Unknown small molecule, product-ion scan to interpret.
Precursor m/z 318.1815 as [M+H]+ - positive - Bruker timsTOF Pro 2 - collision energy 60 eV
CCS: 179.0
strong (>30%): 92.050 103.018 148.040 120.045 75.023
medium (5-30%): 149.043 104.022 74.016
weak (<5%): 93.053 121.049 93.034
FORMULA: C17H23N3O3
SMILES: NC(=O)c1cccc(C(=O)N2CCN(C3CCCC3O)CC2)c1
